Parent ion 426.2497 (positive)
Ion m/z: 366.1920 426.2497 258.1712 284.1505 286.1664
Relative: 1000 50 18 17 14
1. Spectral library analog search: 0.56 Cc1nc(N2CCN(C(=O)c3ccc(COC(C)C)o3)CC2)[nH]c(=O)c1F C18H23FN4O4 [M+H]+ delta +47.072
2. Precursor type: [M+H]+
3. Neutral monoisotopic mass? 425.2427
4. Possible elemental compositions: C23H31N5O3 (-0.6 ppm), C19H35F3N3O2P (+1.2 ppm), C17H32N9O2P (+1.8 ppm), C20H37F2NO4S (+3.0 ppm), C20H38ClF2N3S (-4.4 ppm); 30 CHNOPSFCl formulas within 5 ppm
5. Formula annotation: C23H31N5O3
6. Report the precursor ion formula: C23H32N5O3+
7. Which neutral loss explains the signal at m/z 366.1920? C3H8O
8. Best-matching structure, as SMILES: CC(C)OCc1ccc(C(=O)N2CCC(c3nnc4ccc(C(C)(C)C)nn34)CC2)o1
9. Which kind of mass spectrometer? Orbitrap ID-X
10. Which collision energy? NCE 20
